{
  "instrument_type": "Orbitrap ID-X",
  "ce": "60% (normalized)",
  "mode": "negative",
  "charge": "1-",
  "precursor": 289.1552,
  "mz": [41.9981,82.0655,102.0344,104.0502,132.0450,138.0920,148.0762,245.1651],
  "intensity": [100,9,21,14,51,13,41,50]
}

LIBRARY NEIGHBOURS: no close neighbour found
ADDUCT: [M-H]-
NEUTRAL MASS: 290.1630
FORMULA: C16H22N2O3
SMILES: c1(C(=O)O)ccccc1CNC(=O)CCC1CCCNC1
